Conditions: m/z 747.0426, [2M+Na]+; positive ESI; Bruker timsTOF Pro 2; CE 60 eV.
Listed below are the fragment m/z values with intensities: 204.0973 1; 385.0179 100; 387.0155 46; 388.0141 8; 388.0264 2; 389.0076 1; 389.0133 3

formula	C12H15ClN4O3S2
